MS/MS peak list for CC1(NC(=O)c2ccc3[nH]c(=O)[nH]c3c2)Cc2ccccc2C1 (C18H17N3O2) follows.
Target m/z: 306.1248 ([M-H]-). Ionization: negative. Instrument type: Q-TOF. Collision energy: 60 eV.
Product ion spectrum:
	133.041 100%
	158.036 76%
	132.033 26%
	176.047 22%
	115.030 3%
Collision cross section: 184.4
